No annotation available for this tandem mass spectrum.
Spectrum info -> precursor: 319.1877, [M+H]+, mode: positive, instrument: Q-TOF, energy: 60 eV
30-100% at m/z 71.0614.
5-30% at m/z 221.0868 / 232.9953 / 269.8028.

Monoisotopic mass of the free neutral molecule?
318.1804
Which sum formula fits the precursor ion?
C15H23N6O2+
Major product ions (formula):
71.0614 C3H7N2+
Proposed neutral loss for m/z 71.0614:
C12H16N4O2
Which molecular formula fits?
C15H22N6O2
Total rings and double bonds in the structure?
8
What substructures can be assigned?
amide; piperidine
Translate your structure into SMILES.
CCc1noc(CCCC(=O)N2CCCC(n3cncn3)C2)n1
Name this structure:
4-(3-ethyl-1,2,4-oxadiazol-5-yl)-1-[3-(1H-1,2,4-triazol-1-yl)piperidin-1-yl]butan-1-one
